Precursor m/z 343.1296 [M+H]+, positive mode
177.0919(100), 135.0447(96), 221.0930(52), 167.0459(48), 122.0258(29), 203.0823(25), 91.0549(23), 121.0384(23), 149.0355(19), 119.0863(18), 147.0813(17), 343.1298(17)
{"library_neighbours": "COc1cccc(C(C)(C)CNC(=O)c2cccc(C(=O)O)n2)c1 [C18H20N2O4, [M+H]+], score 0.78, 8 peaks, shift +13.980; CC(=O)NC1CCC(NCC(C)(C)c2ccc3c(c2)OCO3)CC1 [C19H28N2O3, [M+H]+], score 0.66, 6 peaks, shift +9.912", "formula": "C18H18N2O5", "groups": "carboxylic acid; amide; benzene ring; pyridine", "smiles": "CC(C)(CNC(=O)c1cccc(C(=O)O)n1)c1ccc2c(c1)OCO2", "instrument": "Bruker timsTOF Pro 2", "collision_energy": "20/40/60 eV combined", "ccs": "183.2"}
